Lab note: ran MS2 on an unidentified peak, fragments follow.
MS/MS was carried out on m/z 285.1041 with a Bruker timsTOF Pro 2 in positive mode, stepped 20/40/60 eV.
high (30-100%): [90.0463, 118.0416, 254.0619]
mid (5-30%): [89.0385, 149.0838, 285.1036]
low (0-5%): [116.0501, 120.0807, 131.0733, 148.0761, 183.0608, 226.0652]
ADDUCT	[M+H]+
FORMULA	C16H13FN2O2
SMILES	CNC(=O)c1cccc(COc2cccc(F)c2C#N)c1
